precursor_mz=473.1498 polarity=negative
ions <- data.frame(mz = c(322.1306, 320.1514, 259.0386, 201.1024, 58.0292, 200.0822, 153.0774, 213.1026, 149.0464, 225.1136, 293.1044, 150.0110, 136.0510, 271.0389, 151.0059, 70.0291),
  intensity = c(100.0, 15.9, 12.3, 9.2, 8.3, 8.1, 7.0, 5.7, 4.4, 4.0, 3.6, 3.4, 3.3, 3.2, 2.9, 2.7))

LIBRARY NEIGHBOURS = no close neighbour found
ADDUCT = [M-H]-
CANDIDATE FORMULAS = C25H23ClN6O2 (-0.1 ppm), C18H32Cl2F4O5 (+1.7 ppm), C11H29ClF2N8O6S (-3.5 ppm); 166 CHNOPSFCl formulas within 5 ppm
FORMULA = C25H23ClN6O2
RDBE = 17
SMILES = c1ccc2c(CCNC(=O)CCCc3nnc4c(=O)n(-c5ccc(Cl)cc5)ccn34)c[nH]c2c1
NAME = 4-[7-(4-CHLOROPHENYL)-8-OXO-7H,8H-[1,2,4]TRIAZOLO[4,3-A]PYRAZIN-3-YL]-N-[2-(1H-INDOL-3-YL)ETHYL]BUTANAMIDE
INSTRUMENT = Orbitrap ID-X
COLLISION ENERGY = 45% (normalized)
